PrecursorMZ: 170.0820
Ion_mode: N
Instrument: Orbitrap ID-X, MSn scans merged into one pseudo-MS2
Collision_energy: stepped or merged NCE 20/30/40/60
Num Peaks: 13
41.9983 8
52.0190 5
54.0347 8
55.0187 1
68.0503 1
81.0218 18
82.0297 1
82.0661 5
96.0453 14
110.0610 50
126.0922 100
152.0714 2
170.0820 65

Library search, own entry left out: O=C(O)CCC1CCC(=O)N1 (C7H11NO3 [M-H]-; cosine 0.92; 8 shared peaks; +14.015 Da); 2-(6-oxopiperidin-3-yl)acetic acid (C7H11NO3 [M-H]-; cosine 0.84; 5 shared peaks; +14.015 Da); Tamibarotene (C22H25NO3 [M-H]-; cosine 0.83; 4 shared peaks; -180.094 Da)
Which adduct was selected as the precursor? [M-H]-
Neutral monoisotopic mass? 171.0895
Which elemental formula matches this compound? C8H13NO3
Double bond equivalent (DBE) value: 3
Structure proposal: CC1(CCC(=O)O)CCC(=O)N1
